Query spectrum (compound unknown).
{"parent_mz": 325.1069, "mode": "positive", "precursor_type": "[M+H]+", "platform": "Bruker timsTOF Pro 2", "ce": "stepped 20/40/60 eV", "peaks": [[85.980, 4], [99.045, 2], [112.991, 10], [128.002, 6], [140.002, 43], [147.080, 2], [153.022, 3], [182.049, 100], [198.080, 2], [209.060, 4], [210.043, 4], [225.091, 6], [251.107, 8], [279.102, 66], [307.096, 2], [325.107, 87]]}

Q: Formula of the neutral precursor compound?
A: C14H17ClN4O3
Q: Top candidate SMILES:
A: O=C(NC1(C(=O)O)CCC1)c1nc(N2CCCC2)ncc1Cl
Q: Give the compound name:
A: 1-[5-chloro-2-(pyrrolidin-1-yl)pyrimidine-4-amido]cyclobutane-1-carboxylic acid
